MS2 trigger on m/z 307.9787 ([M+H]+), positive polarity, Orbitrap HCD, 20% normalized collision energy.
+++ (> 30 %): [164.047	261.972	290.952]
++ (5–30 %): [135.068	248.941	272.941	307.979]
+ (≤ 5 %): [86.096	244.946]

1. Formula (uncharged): C9H10INO3
2. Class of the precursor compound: Carboxylic acids and derivatives / Amino acids, peptides, and analogues
3. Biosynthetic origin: Amino acids and Peptides / Small peptides / Aminoacids
4. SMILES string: C(c1ccc(O)c(I)c1)C(N)C(=O)O
5. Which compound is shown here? 3-Iodo-L-tyrosine
6. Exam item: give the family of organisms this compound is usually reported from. Hominidae
